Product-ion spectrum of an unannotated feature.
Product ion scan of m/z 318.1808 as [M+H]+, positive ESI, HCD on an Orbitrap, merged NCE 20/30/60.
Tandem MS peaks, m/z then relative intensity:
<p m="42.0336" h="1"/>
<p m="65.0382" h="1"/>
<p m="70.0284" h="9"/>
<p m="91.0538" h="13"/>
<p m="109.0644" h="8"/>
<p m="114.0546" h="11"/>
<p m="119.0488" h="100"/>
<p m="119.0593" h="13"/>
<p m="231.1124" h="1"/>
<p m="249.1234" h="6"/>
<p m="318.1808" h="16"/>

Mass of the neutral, [M+H]+ basis: 318.1808 - 1.0073 = 317.1735 Da
Got 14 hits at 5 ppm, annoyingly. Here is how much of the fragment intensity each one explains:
C17H23N3O3 -1.3 ppm, 92%
C11H24N7O2P +1.9 ppm, 88%
C10H23N9OS -3.5 ppm, 85%
C10H20FN9O2 +3.5 ppm, 88%
C14H24FN3O4 -4.9 ppm, 27%
Fragment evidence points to C17H23N3O3; deviation -1.3 ppm, 8 rings plus double bonds.
With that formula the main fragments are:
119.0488 C8H7O+, loss of C9H17N3O2
114.0546 C5H8NO2+, loss of C12H16N2O
91.0538 C7H7+, loss of C10H17N3O3
70.0284 C3H4NO+, loss of C14H20N2O2
Which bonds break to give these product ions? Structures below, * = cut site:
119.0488 *C(=O)c1ccc(C)cc1
114.0546 *C(=O)N1CCOCC1
91.0538 *c1ccc(C)cc1
These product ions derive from Cc1ccc(C(=O)N2CCN(C(=O)N3CCOCC3)CC2)cc1, molecular formula C17H23N3O3.
